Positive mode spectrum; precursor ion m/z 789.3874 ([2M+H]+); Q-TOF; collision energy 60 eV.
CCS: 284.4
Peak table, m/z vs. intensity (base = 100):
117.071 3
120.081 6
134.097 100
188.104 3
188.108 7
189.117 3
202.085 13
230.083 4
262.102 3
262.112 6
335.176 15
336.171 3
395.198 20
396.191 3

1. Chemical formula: C23H26N2O4
2. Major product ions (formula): 395.198 C23H27N2O4+; 335.176 C21H23N2O2+; 134.097 C9H12N+
3. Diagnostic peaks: 120.081 = phenylalanine immonium
4. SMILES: COC(=O)C(Cc1ccccc1)NC(=O)C1CC(=O)N(c2cccc(C)c2C)C1
